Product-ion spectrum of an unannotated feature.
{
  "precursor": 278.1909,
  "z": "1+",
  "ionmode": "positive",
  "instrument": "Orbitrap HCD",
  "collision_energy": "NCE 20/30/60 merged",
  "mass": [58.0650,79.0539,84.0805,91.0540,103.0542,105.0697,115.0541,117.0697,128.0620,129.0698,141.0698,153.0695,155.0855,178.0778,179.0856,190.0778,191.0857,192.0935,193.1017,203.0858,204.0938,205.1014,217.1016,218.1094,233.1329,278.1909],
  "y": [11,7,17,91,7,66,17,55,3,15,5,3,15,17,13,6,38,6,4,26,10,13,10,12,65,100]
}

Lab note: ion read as [M+H]+, so M = 278.1909 - 1.0073 = 277.1836 Da.
Within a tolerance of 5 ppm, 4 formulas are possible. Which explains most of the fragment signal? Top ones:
C17H24FNO -2.1 ppm, 67%
C20H23N +2.1 ppm, 93%
C12H27N3O2S +4.4 ppm, 44%
Formula C20H23N matches the most product ion signal (+2.1 ppm, 10 rings plus double bonds).
Breaking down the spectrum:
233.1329 C18H17+, loss of dimethylamine or ethylamine (C2H7N)
191.0857 C15H11+, loss of C5H13N
117.0697 C9H9+, loss of C11H15N
105.0697 C8H9+, loss of C12H15N
91.0540 C7H7+, loss of C13H17N; benzyl/tropylium
Give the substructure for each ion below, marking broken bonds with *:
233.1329 *CCC=C1c2ccccc2CCc2ccccc21
Can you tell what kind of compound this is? Benzenoids / Dibenzocycloheptenes
Best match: amitriptyline (C20H23N), SMILES CN(C)CCC=C1c2ccccc2CCc2ccccc21
